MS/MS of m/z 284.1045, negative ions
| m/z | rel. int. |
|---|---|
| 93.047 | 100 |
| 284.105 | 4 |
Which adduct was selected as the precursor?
[M-H]-
Uncharged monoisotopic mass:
285.1113
Formulas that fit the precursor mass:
C8H15N9OS (-0.9 ppm), C15H15N3O3 (+1.5 ppm), C14H20ClNO3 (-4.9 ppm), C15H18ClF2N (+7.7 ppm), C9H20ClN3O5 (+9.2 ppm); 29 CHNOPSFCl formulas within 10 ppm
Identify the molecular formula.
C15H15N3O3
DBE:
10
What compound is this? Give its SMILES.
O=C(NCc1ccc2c(c1)OCCO2)Nc1ccncc1
Any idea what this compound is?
3-[(2,3-dihydro-1,4-benzodioxin-6-yl)methyl]-1-(pyridin-4-yl)urea
Which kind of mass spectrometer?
Bruker timsTOF Pro 2
Energy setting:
20 eV
CCS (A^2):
174.9
